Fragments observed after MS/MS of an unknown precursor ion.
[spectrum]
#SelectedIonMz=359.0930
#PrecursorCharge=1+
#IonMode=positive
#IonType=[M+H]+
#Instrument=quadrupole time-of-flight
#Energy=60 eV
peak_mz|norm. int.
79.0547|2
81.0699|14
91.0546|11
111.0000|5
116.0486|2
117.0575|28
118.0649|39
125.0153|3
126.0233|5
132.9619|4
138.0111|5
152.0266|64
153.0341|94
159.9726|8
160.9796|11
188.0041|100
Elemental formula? C16H20Cl2N2O3. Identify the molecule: 4-{2-[(2,4-dichlorophenyl)amino]propanamido}cyclohexane-1-carboxylic acid. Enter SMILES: CC(Nc1ccc(Cl)cc1Cl)C(=O)NC1CCC(C(=O)O)CC1.
